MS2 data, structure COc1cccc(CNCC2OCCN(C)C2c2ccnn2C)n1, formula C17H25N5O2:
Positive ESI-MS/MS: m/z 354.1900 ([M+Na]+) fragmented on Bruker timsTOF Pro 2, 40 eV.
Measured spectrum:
**M (5-30%)** 92.0504 [C6H6N+], 117.0586 [C8H7N+]
**S (30-100%)** 119.0614 [C7H7N2+]
CCS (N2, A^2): 195.6
